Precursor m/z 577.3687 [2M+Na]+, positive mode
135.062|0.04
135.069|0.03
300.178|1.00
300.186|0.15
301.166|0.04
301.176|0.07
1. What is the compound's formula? C14H23N5O
2. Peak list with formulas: 300.178 C14H23N5NaO+
3. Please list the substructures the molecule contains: amide, tertiary amine, pyrrolidine
4. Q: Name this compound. N-cyclopropyl-N-({1-[(1-methyl-1H-1,2,4-triazol-5-yl)methyl]pyrrolidin-2-yl}methyl)acetamide
5. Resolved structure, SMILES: CC(=O)N(CC1CCCN1Cc1ncnn1C)C1CC1
6. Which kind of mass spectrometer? Bruker timsTOF Pro 2
7. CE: 60 eV
8. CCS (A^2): 237.5
